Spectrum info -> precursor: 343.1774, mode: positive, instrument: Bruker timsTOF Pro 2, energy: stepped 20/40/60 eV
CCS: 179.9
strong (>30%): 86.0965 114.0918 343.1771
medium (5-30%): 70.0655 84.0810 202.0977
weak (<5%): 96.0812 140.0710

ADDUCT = [M+H]+
NEUTRAL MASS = 342.1692
FRAGMENTS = 202.0977 C11H12N3O+; 114.0918 C6H12NO+; 86.0965 C5H12N+
FORMULA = C18H22N4O3
SMILES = CC1CN(C)CC(c2nc(-c3cccc(N4CCCC4=O)c3)no2)O1
